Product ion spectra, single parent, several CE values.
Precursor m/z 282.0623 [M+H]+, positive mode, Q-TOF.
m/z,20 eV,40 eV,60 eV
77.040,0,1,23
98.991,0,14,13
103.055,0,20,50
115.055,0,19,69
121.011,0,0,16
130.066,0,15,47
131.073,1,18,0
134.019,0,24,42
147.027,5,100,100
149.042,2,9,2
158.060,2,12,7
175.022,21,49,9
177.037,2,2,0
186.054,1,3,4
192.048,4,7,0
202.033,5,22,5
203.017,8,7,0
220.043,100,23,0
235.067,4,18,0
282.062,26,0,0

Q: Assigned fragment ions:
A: 235.067 C12H13NO2S+, 220.043 C11H10NO2S+, 202.033 C11H8NOS+, 175.022 C10H7OS+, 121.011 C7H5S+, 98.991 C4H3OS+, 77.040 C6H5+
Q: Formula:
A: C13H15NO2S2
Q: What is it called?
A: (3-methoxy-4-{3-[(methylsulfanyl)methyl]phenyl}-1,2-thiazol-5-yl)methanol
Q: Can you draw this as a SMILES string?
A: COc1nsc(CO)c1-c1cccc(CSC)c1
